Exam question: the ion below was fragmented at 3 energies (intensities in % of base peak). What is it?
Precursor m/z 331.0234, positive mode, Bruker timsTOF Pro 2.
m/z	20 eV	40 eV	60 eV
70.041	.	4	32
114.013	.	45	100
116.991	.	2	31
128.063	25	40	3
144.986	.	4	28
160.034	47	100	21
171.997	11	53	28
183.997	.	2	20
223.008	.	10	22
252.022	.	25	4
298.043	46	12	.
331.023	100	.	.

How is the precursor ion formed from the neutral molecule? [M+H]+
Major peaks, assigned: 160.034 C5H7FN3S+; 70.041 C2H4N3+
Suggest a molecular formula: C12H9ClF2N4OS
Annotation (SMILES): FCCn1ncnc1CSc1nc2cc(F)cc(Cl)c2o1
